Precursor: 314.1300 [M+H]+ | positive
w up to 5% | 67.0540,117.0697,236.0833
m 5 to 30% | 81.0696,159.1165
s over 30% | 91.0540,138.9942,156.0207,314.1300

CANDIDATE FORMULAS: C19H20ClNO (-2.0 ppm), C14H20ClF4N (+2.2 ppm), C12H17ClFN7 (+3.0 ppm); 18 CHNOPSFCl formulas within 5 ppm
FORMULA: C19H20ClNO
PRECURSOR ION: C19H21ClNO+
FRAGMENTS: 159.1165 C12H15+; 156.0207 C7H7ClNO+; 138.9942 C7H4ClO+; 91.0540 C7H7+; 81.0696 C6H9+
GROUPS: amide, benzene ring, aryl chloride
SMILES: C1(CNC(=O)c2ccc(Cl)cc2)(c2ccccc2)CCCC1
INSTRUMENT: Orbitrap ID-X
COLLISION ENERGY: 20% (normalized)
